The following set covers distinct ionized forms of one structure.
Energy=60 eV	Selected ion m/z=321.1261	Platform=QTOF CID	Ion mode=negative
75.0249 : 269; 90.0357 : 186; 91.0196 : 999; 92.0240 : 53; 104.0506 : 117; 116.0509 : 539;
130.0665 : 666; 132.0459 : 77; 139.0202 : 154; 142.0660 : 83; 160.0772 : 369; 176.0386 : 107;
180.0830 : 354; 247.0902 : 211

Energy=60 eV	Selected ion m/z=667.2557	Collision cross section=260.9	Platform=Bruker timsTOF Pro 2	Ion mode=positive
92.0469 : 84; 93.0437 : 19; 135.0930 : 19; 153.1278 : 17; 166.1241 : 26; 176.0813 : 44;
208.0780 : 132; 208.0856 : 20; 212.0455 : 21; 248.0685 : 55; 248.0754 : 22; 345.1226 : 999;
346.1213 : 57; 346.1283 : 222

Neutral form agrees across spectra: 322.1334 from 321.1261 as [M-H]-; 322.1332 from 667.2557 as [2M+Na]+.
{"formula": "C16H19FN2O4", "fragments": "from the [M-H]- precursor, 247.0902 C13H12FN2O2-; 180.0830 C10H11FNO-; 160.0772 C10H10NO-; 130.0665 C9H8N-; 116.0509 C8H6N-", "smiles": "O=C(O)C1CCCN1C(=O)c1ccc(N2CCOCC2)c(F)c1"}
